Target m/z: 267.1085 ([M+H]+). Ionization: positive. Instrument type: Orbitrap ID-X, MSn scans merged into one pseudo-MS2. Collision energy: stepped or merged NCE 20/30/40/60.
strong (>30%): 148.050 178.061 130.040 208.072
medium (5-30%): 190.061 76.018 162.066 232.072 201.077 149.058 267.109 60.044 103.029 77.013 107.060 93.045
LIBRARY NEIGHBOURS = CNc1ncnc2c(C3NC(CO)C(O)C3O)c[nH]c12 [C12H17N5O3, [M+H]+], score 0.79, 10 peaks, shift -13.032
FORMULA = C11H14N4O4
CLASS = Organoheterocyclic compounds > Pyrrolopyrimidines
GROUPS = alcohol; secondary amine; pyrrolidine; pyrimidine
SMILES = O=c1nc[nH]c2c(C3NC(CO)C(O)C3O)c[nH]c12
NAME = Forodesine
